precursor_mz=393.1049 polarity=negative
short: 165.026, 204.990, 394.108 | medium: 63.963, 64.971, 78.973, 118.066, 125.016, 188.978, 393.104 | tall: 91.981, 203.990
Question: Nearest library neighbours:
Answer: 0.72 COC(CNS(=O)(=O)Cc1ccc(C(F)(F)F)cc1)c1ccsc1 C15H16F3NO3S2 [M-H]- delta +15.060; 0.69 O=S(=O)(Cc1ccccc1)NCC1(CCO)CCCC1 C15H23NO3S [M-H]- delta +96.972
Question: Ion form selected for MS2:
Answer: [M-H]-
Question: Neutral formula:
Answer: C19H23ClN2O3S
Question: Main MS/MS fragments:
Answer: 203.990 C7H7ClNO2S-; 188.978 C7H6ClO2S-; 125.016 C7H6Cl-; 118.066 C8H8N-; 91.981 CH2NO2S-; 78.973 HNO2S-; 64.971 HO2S-; 63.963 O2S-
Question: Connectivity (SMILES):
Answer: O=S(=O)(Cc1cccc(Cl)c1)NCC(c1ccccc1)N1CCOCC1
Question: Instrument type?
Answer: Bruker timsTOF Pro 2
Question: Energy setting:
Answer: 40 eV
Question: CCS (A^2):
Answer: 194.2
